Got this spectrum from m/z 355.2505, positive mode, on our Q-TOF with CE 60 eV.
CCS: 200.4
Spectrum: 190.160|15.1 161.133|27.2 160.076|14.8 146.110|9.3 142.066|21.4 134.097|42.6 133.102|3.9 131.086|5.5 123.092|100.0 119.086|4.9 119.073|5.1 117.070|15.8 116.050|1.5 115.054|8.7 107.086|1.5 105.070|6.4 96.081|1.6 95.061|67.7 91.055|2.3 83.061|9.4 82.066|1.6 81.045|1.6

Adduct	[M+H]+
Neutral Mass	354.2420
Formula	C21H30N4O
Groups	urea, benzene ring, pyrazole
Smiles	N1(C(=O)NC(C)Cc2cc(C)[nH]n2)CCc2ccc(C(C)(C)C)cc2C1
Name	7-tert-butyl-N-[1-(5-methyl-1H-pyrazol-3-yl)propan-2-yl]-1,2,3,4-tetrahydroisoquinoline-2-carboxamide
